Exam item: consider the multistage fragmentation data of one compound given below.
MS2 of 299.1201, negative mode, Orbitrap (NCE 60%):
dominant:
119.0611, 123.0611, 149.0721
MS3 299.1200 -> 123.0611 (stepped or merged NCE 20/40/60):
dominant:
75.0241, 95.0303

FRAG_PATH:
C17H16FN2O2- -(C9H8N2O2)-> C8H8F-
1. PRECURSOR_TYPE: [M-H]-
2. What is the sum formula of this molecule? C17H17FN2O2
3. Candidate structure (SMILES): CC(C(=O)Nc1cnc2c(c1)COCC2)c1cccc(F)c1
